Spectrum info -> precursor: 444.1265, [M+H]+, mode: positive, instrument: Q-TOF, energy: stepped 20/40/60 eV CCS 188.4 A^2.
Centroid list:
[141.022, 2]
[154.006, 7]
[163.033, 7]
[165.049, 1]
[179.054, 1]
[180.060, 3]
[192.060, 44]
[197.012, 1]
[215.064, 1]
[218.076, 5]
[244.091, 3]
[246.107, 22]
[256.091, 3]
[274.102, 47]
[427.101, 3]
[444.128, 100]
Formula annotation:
C21H22ClN5O2S
Compound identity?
N-(4-carbamoyl-3-chlorophenyl)-1-{5,6-dimethylthieno[2,3-d]pyrimidin-4-yl}piperidine-4-carboxamide
Structure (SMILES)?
Cc1sc2ncnc(N3CCC(C(=O)Nc4ccc(C(N)=O)c(Cl)c4)CC3)c2c1C
